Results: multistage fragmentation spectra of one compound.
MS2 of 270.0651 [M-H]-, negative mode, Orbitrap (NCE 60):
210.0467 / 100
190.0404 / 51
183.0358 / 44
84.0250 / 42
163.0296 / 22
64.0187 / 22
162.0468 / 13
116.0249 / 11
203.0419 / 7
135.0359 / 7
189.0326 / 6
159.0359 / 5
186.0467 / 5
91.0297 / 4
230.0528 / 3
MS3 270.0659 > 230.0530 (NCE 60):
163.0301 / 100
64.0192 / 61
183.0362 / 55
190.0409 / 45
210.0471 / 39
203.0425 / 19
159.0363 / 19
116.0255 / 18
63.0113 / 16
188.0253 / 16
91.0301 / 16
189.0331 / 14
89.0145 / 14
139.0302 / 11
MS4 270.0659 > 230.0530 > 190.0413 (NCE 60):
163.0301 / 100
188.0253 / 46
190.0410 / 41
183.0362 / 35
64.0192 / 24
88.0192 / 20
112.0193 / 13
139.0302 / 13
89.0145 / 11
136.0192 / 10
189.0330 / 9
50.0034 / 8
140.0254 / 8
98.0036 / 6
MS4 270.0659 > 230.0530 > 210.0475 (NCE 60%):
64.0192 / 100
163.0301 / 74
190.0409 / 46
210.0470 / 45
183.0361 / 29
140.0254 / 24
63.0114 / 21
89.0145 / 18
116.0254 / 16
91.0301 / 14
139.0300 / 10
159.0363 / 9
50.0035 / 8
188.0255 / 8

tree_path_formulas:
C12H8F4N3- -(F2H2)-> C12H6F2N3- -(F2H2)-> C12H4N3-
C12H8F4N3- -(F2H2)-> C12H6F2N3- -(FH)-> C12H5FN3-
formula	C12H9F4N3
smiles	c1cc2ncnc(NC3CC3C(F)(F)F)c2cc1F
